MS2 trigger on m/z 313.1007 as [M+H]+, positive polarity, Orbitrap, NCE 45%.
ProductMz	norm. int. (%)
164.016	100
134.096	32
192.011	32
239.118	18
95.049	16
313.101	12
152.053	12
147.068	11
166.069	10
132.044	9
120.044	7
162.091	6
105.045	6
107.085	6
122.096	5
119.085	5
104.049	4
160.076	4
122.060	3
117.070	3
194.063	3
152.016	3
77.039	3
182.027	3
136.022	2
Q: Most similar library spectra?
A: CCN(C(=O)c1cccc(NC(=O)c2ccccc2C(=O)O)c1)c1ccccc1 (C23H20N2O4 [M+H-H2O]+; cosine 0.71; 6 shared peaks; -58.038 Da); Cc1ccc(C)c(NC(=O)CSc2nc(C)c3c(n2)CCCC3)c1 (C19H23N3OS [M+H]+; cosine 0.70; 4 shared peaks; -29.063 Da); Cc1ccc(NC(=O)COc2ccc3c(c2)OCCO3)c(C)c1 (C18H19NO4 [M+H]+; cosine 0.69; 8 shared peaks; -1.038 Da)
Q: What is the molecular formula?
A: C17H16N2O2S
Q: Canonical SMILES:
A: Cc1cc(C)cc(NC(=O)CSc2nc3ccccc3o2)c1
